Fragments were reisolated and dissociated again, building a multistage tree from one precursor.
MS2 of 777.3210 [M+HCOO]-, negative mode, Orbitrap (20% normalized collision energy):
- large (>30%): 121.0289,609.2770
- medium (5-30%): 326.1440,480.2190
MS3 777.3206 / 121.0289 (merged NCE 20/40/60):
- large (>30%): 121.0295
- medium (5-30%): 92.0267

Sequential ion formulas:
C37H45N8O11-, minus C30H40N8O9 gives C7H5O2-
Which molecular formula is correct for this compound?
C36H44N8O9
Which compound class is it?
Carboxylic acids and derivatives / Amino acids, peptides, and analogues
Natural-product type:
Amino acids and Peptides; Oligopeptides; Cyclic peptides
Structure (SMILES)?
O=C1CNC(=O)C(C(C)C)NC(=O)CNC(=O)C2CCCN2C(=O)C(Cc2c[nH]c3ccccc23)NC(=O)CNC(=O)C(C(O)c2ccc(O)cc2)N1
